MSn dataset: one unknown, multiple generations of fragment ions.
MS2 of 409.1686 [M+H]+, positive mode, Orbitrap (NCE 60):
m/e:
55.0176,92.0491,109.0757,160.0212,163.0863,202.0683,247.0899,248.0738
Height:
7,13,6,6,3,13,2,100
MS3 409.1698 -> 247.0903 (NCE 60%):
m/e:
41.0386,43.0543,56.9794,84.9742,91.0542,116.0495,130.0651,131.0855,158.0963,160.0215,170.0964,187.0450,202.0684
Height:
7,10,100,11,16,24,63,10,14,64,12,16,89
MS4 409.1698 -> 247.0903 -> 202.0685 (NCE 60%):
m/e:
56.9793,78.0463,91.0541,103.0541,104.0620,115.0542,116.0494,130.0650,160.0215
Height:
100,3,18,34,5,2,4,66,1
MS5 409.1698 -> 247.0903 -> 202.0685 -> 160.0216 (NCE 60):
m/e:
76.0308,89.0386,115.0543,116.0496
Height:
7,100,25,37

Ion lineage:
C22H25N4O2S+ -(C9H10N2O)-> C13H15N2OS+ -(CH3NO)-> C12H12NS+ -(C3H6)-> C9H6NS+
Give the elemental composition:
C22H24N4O2S
Enter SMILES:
CC(C)c1ccc(-c2nc(C(=O)NCCC(=O)NCc3cccnc3)cs2)cc1
